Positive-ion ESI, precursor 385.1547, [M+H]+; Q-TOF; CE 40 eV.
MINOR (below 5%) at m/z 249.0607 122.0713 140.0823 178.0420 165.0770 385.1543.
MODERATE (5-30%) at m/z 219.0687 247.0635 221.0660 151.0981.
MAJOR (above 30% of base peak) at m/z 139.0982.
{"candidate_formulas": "C19H21ClN6O (+2.3 ppm), C18H26Cl2N4O (-2.5 ppm), C12H23F2N6O4P (-3.2 ppm), C10H24ClF3N6O4 (-6.6 ppm), C12H25F4N2O5P (+9.6 ppm); 114 CHNOPSFCl formulas within 10 ppm", "formula": "C19H21ClN6O", "fragments": "247.0635 C13H12ClN2O+; 219.0687 C12H12ClN2+; 151.0981 C7H11N4+; 139.0982 C6H11N4+; 122.0713 C6H8N3+", "smiles": "n1c(N(C)C)ccnc1NC(=O)Cc1c(C)nn(-c2ccc(Cl)cc2)c1C"}
